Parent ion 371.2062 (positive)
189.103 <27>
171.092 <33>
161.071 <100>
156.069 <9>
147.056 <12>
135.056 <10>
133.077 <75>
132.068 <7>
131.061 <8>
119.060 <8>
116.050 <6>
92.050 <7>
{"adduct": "[M+H]+", "formula": "C18H25F3N4O", "precursor_ion": "C18H26F3N4O+", "smiles": "c1(N2CCCCC2)ncccc1C(=O)N1CCN(CC(F)(F)F)C(C)C1", "name": "2-methyl-4-[2-(piperidin-1-yl)pyridine-3-carbonyl]-1-(2,2,2-trifluoroethyl)piperazine", "instrument": "Bruker timsTOF Pro 2", "collision_energy": "60 eV", "ccs": "185.8"}
